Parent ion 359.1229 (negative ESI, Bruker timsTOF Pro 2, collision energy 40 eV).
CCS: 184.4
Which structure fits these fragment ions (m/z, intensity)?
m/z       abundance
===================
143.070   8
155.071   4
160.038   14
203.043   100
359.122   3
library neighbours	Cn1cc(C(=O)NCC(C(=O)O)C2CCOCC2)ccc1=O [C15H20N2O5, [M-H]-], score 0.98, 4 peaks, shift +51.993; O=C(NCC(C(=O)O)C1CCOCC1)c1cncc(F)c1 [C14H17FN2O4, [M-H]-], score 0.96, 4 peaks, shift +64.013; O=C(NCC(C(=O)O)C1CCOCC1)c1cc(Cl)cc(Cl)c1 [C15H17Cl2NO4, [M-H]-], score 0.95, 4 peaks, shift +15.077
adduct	[M-H]-
formula	C16H19F3N2O4
fragments	203.043 C8H6F3N2O-; 160.038 C7H5F3N-; 155.071 C8H11O3-; 143.070 C7H11O3-
smiles	Cc1nc(C(F)(F)F)ccc1C(=O)NCC(C(=O)O)C1CCOCC1
